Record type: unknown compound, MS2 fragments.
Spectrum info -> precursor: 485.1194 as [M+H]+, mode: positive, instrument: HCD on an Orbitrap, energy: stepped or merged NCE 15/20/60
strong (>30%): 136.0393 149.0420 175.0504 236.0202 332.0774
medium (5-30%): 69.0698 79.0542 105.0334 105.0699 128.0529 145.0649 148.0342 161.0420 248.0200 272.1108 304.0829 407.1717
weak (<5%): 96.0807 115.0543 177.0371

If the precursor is [M+H]+, then M = 485.1194 - 1.0073 = 484.1121 Da.
The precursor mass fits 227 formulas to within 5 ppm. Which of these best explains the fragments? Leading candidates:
C18H22F5N4O2PS 0.0 ppm, 97%
C25H17FN6O2S +0.7 ppm, 97%
C24H24N2O5S2 -1.1 ppm, 97%
Parsimony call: C24H24N2O5S2 (-1.1 ppm, RDBE 14) beats C25H17FN6O2S, which covers the fragments equally but needs more heteroatom kinds.
Interpretation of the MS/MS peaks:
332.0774 C17H18NO2S2+, loss of C7H7NO3
304.0829 C16H18NOS2+, loss of C8H7NO4
236.0202 C11H10NOS2+, loss of C13H15NO4
149.0420 C9H9S+, loss of C15H16N2O5S
145.0649 C10H9O+, loss of C14H16N2O4S2
136.0393 C7H6NO2+, loss of C17H19NO3S2
69.0698 C5H9+, loss of C19H16N2O5S2
Annotated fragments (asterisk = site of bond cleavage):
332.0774 *C(=O)CCCCCN1C(=O)C(=Cc2ccc(C)cc2)SC1=S
304.0829 *CCCCCN1C(=O)C(=Cc2ccc(C)cc2)SC1=S
236.0202 *N1C(=O)C(=Cc2ccc(C)cc2)SC1=S
149.0420 *SC(*)=Cc1ccc(C)cc1
Compound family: Benzenoids > Benzene and substituted derivatives > Benzoic acids and derivatives
Formula C24H24N2O5S2 - structure Cc1ccc(C=C2SC(=S)N(CCCCCC(=O)Nc3ccc(C(=O)O)c(O)c3)C2=O)cc1.
